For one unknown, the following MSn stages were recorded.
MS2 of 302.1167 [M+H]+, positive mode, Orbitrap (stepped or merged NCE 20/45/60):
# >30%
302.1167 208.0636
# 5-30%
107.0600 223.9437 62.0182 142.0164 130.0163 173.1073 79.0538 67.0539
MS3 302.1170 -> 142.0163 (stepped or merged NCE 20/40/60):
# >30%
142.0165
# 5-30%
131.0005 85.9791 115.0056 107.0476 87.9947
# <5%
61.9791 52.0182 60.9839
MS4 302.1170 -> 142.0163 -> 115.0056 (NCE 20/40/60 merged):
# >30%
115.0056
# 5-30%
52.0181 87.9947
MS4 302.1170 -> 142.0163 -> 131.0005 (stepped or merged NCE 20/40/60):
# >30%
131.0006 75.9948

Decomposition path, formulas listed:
C15H17ClN5+ -(C10H12N2)-> C5H5ClN3+ -(CHN)-> C4H4ClN2+
FORMULA	C15H16ClN5
SMILES	Clc1cnc(N2CCC3CN(c4ccccn4)CC32)nc1
